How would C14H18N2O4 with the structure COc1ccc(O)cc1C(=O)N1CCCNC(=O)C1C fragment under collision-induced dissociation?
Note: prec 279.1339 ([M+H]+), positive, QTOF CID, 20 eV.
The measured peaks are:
-----
'251.1398','5' C13H19N2O3+
'208.0977','15' C11H14NO3+
'151.0399','100' C8H7O3+
-----
Collision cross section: 161.3
